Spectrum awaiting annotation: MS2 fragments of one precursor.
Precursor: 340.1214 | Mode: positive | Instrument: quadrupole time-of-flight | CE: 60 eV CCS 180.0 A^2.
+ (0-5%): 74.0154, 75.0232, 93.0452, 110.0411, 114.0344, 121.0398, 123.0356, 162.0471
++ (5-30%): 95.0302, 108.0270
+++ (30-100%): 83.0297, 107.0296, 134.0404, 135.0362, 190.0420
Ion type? [M+H]+. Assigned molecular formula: C17H14FN5O2. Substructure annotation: amide, benzene ring, pyridine, aryl fluoride. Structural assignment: CC1CN(C(=O)c2cnn(-c3ccc(F)cc3)n2)c2cccnc2O1.
